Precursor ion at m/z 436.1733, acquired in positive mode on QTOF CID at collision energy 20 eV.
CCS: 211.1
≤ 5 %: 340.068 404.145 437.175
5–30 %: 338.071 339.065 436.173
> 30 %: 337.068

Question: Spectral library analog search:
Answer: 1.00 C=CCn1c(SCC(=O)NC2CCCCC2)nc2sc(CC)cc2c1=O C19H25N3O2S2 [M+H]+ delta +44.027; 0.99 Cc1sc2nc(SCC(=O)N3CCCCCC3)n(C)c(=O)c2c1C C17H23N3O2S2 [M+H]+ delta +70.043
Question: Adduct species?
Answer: [M+H]+
Question: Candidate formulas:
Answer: C15H26ClF4N5O3 (0.0 ppm), C21H29N3O3S2 (+2.3 ppm), C15H32Cl2FN5O2S (+5.2 ppm), C15H34NO9PS (-7.3 ppm); 171 CHNOPSFCl formulas within 10 ppm
Question: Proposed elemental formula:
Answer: C21H29N3O3S2
Question: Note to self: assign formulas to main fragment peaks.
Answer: 337.068 C15H17N2O3S2+
Question: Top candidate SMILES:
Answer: COCCn1c(SCC(=O)NC2CCCCC2)nc2sc3c(c2c1=O)CCCC3
